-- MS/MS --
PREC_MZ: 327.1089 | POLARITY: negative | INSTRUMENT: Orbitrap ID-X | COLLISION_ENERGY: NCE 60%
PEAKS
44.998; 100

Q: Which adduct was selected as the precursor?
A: [M+HCOO]-
Q: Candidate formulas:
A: C10H15ClN8 (-0.4 ppm), C10H14F4N4O (+1.1 ppm), C14H18O6 (+1.3 ppm), C15H22OS2 (-1.8 ppm), C7H16ClFN8O (-4.5 ppm); 14 CHNOPSFCl formulas within 5 ppm
Q: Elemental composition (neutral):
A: C14H18O6
Q: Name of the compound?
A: methyl 3-(3,4-dihydroxy-5-phenyloxolan-2-yl)-3-hydroxypropanoate
Q: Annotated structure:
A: COC(=O)CC(O)C1OC(c2ccccc2)C(O)C1O
